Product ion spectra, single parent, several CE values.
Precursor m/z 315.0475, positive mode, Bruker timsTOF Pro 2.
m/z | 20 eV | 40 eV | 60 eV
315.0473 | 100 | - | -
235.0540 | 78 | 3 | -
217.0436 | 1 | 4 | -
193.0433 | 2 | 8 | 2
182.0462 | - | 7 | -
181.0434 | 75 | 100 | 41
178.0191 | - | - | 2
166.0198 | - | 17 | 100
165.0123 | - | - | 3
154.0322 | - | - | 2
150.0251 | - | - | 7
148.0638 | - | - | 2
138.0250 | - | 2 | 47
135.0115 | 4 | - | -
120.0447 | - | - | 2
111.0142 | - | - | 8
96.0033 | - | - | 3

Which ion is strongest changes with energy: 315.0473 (C12H15N2O4S2+) at the low end, 166.0198 (C7H6N2OS+) at the high end.
What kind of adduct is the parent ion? [M+H]+. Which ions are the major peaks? 235.0540 C11H11N2O2S+, 181.0434 C8H9N2OS+, 166.0198 C7H6N2OS+, 138.0250 C6H6N2S+. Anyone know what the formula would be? C12H14N2O4S2. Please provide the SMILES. COc1ccc2nc(NC(=O)CCS(C)(=O)=O)sc2c1.
